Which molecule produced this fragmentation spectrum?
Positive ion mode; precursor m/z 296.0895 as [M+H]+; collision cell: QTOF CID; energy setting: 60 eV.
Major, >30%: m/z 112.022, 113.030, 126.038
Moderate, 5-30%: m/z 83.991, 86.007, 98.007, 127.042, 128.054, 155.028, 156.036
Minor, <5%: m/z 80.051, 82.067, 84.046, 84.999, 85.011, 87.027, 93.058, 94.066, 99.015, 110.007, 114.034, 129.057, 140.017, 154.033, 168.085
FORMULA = C13H17N3OS2
SMILES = CC(C)c1ncc(C(=O)NC(C)(C)c2nccs2)s1
NAME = 2-(propan-2-yl)-N-[2-(1,3-thiazol-2-yl)propan-2-yl]-1,3-thiazole-5-carboxamide
